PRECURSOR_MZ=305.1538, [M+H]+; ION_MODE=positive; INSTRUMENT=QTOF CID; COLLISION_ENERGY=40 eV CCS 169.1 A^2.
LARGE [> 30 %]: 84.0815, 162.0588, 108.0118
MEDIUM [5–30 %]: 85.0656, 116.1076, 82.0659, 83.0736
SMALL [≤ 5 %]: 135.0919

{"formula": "C13H24N2O4S", "smiles": "COC1CC(N(C)C(=O)C2CCN(S(C)(=O)=O)CC2)C1"}
